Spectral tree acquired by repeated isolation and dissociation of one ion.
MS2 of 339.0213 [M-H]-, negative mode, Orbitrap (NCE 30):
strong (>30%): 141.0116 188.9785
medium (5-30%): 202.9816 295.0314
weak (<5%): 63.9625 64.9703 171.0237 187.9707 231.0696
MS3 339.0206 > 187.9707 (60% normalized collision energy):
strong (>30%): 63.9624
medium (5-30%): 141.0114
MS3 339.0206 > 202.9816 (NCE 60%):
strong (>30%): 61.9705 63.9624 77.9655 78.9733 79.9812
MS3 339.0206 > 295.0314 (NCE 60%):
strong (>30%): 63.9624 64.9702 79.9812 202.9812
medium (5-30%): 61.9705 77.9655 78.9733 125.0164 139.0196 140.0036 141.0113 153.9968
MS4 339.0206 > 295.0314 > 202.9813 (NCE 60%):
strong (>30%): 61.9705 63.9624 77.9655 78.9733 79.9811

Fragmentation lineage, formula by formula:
C14H12ClN2O4S- -(CO2)-> C13H12ClN2O2S-
{"formula": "C14H13ClN2O4S", "smiles": "Cc1cc(S(=O)(=O)NCc2cc(Cl)ccn2)ccc1C(=O)O"}
